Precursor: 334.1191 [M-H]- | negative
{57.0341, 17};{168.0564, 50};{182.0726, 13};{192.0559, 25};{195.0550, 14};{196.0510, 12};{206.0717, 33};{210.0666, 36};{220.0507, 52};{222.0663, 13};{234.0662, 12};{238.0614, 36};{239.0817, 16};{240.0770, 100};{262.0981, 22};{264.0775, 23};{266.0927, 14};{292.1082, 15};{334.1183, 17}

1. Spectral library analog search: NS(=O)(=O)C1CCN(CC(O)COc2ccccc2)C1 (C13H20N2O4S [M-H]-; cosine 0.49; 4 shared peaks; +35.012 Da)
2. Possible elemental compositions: C9H23F2N5O2S2 (+0.8 ppm), C10H23ClFN3O6 (+1.3 ppm), C19H17N3O3 (-1.8 ppm); 28 CHNOPSFCl formulas within 5 ppm
3. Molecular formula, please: C19H17N3O3
4. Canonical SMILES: Cc1ccc(CNc2ncnc3ccc(-c4ccc(CO)o4)cc23)o1
5. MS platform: Orbitrap ID-X
6. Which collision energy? NCE 45%
